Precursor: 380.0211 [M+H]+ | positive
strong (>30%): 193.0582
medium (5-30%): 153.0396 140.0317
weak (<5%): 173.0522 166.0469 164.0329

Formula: C16H12BrF2N3O
Smiles: Cc1cc(Br)cn(Cc2ccn(-c3c(F)cccc3F)n2)c1=O
Instrument: Bruker timsTOF Pro 2
Collision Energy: 40 eV
Ccs: 173.2
